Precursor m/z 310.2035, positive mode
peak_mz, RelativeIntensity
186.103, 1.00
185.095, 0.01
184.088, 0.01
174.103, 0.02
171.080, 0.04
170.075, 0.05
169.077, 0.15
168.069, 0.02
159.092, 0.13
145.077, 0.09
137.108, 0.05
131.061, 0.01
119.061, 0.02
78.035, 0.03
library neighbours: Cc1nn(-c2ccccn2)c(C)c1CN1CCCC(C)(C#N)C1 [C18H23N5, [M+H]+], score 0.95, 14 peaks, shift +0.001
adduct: [M+H]+
neutral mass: 309.1953
candidate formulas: C18H23N5 (+2.8 ppm), C14H28FNO5 (+3.5 ppm), C15H27N5S (-8.1 ppm), C12H28ClN5O2 (+9.9 ppm); 15 CHNOPSFCl formulas within 10 ppm
formula: C18H23N5
fragments: 186.103 C11H12N3+; 169.077 C11H9N2+; 159.092 C10H11N2+; 145.077 C9H9N2+; 137.108 C8H13N2+
smiles: Cc1nn(-c2ccccn2)c(C)c1CN1CCCC(CC#N)C1
instrument: Bruker timsTOF Pro 2
collision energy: 40 eV
ccs: 170.0
